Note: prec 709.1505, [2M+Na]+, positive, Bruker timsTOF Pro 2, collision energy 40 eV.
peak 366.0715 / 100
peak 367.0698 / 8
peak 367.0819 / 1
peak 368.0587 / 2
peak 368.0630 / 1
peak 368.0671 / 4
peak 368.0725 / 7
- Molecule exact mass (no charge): 343.0813
- Determine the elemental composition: C17H17N3OS2
- Which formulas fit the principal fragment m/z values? 366.0715 C17H17N3NaOS2+
